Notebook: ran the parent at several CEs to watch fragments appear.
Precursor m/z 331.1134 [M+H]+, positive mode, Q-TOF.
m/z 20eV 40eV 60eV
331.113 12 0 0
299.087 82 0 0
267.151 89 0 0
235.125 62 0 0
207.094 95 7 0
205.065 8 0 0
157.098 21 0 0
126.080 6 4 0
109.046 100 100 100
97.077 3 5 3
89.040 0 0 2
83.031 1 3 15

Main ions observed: 299.087 C13H16FN2O3S+, 157.098 C7H13N2O2+, 109.046 C7H6F+. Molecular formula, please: C14H19FN2O4S. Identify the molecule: methyl 4-[(3-fluorophenyl)methanesulfonyl]-1,4-diazepane-1-carboxylate. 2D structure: COC(=O)N1CCCN(S(=O)(=O)Cc2cccc(F)c2)CC1.
